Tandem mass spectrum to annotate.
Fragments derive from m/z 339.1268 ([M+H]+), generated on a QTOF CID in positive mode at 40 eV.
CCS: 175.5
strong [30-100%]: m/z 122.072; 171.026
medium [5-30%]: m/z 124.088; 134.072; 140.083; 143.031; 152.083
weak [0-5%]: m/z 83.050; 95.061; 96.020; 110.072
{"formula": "C15H16F2N4O3", "smiles": "COc1ccc(F)c(C(=O)NCC2CCOC2c2ncn[nH]2)c1F"}
